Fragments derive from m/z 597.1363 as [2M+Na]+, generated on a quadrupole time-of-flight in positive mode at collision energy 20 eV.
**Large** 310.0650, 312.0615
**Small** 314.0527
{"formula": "C13H18ClNO2S", "rdbe": "5"}
